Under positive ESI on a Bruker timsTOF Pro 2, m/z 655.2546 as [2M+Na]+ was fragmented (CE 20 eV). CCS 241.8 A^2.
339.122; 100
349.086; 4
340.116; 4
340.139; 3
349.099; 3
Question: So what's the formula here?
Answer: C16H17FN4O2
Question: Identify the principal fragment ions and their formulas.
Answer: 339.122 C16H17FN4NaO2+
